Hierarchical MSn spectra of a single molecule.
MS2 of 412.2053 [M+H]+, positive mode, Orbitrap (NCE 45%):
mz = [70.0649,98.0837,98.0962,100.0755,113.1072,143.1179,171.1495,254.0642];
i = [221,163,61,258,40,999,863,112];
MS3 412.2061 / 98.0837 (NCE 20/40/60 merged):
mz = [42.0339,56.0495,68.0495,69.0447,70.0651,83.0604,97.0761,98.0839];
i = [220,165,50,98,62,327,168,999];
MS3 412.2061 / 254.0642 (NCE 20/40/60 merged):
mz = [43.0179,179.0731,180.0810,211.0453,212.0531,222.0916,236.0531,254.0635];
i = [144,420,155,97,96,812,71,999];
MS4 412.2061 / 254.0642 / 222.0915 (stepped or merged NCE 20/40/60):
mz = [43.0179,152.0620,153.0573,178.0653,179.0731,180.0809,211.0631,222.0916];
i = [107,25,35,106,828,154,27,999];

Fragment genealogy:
C23H30N3O2S+, minus C18H20NO2S gives C5H10N2+
C23H30N3O2S+, minus C8H18N2O gives C15H12NOS+, minus S gives C15H12NO+
{"formula": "C23H29N3O2S", "smiles": "CC(=O)c1ccc2c(c1)N(CCCN1CCN(CCO)CC1)c1ccccc1S2", "name": "Acetophenazine"}
